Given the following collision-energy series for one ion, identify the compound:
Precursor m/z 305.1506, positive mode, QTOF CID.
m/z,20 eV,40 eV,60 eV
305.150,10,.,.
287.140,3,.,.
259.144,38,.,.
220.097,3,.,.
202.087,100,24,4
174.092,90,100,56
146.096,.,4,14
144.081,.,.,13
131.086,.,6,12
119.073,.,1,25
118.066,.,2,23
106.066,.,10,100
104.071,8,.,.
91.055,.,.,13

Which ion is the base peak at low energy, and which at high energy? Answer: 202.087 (C12H12NO2+) and 106.066 (C7H8N+), respectively.
1. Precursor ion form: [M+H]+
2. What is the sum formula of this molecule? C16H20N2O4
3. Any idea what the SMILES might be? CCC(NC(=O)Cc1ccc(N2CCCC2=O)cc1)C(=O)O
